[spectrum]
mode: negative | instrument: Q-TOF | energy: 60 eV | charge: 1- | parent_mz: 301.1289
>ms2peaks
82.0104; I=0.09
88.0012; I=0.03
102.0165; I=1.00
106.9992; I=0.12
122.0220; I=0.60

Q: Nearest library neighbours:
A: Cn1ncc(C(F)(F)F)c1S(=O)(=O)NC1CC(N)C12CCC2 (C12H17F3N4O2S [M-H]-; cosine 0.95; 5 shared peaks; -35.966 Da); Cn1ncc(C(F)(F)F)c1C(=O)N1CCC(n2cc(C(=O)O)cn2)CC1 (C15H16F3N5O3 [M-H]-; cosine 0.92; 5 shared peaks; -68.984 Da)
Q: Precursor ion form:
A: [M-H]-
Q: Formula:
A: C13H17F3N4O
Q: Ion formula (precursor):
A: C13H16F3N4O-
Q: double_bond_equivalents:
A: 6
Q: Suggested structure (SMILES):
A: C1C2C(N)CC(C(=O)NCc3c(C(F)(F)F)cnn3C)C12
